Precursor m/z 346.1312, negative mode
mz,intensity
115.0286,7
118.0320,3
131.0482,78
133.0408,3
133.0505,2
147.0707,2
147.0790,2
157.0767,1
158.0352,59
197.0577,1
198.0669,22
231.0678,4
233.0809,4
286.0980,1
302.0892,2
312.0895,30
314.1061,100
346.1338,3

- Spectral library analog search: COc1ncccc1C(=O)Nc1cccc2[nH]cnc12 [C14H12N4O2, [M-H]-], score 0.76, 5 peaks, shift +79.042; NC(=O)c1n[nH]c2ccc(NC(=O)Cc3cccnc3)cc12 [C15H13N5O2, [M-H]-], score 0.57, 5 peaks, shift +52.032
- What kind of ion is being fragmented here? [M-H]-
- Computed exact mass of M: 347.1382
- Formula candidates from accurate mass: C19H17N5O2 (+0.7 ppm), C10H25N3O8S (+6.5 ppm), C10H24F2N5O2PS (+8.2 ppm); 63 CHNOPSFCl formulas within 10 ppm
- Give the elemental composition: C19H17N5O2
- MS2 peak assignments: 314.1061 C18H12N5O-, 312.0895 C18H10N5O-, 198.0669 C11H8N3O-
- Report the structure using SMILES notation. COc1ccccc1-c1nn(C)cc1C(=O)Nc1cccc2cn[nH]c12
- Which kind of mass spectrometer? Bruker timsTOF Pro 2
- Collision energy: 40 eV
- Collision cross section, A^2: 188.2
